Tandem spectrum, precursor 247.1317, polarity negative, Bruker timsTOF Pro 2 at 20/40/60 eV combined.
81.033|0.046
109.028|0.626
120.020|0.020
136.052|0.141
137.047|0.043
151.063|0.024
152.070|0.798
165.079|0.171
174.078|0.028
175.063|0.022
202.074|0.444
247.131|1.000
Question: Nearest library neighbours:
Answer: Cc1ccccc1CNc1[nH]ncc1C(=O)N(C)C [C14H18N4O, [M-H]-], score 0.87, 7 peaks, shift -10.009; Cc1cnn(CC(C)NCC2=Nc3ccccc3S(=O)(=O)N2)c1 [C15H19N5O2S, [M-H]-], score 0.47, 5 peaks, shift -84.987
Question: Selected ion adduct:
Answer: [M-H]-
Question: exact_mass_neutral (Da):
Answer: 248.1386
Question: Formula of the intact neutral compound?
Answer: C11H16N6O
Question: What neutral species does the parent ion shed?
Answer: C2H7N (dimethylamine or ethylamine) to 202.074
Question: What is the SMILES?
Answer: CN(C)C(=O)c1cn[nH]c1NCc1ccnn1C
